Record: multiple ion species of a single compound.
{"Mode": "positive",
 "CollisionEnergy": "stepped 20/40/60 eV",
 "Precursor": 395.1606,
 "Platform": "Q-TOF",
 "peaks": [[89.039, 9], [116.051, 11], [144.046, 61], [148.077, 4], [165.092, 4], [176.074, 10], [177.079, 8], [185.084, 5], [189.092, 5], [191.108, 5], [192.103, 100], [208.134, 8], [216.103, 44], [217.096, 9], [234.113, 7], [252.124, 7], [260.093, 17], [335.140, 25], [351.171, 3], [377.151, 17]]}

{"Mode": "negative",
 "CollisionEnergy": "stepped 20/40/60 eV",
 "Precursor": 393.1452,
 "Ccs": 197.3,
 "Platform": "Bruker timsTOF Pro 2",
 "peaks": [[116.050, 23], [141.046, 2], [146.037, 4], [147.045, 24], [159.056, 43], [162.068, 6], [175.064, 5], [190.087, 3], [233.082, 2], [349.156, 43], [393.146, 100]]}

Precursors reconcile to 394.1533 from 395.1606 as [M+H]+, 394.1525 from 393.1452 as [M-H]-.
- Give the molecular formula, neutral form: C22H22N2O5
- Can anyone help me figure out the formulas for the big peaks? from the [M-H]- precursor, 349.156 C21H21N2O3-; 162.068 C10H10O2-; 159.056 C9H7N2O-; 147.045 C9H7O2-; 116.050 C8H6N-
- Write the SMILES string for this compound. COc1cc2c(cc1OC)C(CC(=O)O)N(C(=O)c1cc3ccccc3[nH]1)CC2
